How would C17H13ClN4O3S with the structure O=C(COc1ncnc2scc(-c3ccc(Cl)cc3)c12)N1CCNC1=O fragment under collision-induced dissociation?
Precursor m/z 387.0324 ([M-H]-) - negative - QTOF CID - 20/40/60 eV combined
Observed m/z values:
    387.0324 [100%]
    260.9891 [76%]
    275.0055 [29%]
    166.9707 [10%]
    315.9947 [5%]
    344.0277 [5%]
    275.0121 [5%]
    192.9871 [4%]
Ion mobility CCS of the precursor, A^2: 194.8
